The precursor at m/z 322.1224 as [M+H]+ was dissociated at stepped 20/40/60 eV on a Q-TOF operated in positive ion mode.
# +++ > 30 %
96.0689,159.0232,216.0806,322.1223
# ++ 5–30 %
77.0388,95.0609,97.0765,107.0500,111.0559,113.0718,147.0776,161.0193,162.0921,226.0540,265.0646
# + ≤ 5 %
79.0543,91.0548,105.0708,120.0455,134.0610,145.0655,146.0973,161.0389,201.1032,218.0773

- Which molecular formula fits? C15H19N3O3S
- Please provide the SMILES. Cc1c(S(=O)(=O)N2Cc3ccccc3OC(C)C2)cnn1C
